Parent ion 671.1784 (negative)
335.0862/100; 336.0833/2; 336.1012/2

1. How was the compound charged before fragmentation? [2M-H]-
2. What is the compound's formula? C19H16N2O2S
3. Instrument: Bruker timsTOF Pro 2
4. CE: 20 eV
5. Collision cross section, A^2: 240.7
